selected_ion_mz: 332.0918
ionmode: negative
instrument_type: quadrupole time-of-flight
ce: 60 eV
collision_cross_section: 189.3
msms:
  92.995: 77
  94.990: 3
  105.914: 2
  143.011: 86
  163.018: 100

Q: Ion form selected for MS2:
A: [M-H]-
Q: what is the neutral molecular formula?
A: C15H15F4NO3
Q: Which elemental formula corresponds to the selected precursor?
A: C15H14F4NO3-
Q: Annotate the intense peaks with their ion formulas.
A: 163.018 C7H3F4-, 143.011 C7H2F3-
Q: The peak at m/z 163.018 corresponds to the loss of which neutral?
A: C8H11NO3
Q: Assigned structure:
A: FC(F)(F)c1cc(C(=O)NC2CCC(C(=O)O)CC2)ccc1F
